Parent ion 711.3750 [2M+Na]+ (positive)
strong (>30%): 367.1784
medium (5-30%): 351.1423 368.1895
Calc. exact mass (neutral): 344.1911. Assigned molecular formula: C17H26F2N2O3. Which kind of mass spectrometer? Bruker timsTOF Pro 2. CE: 40 eV.
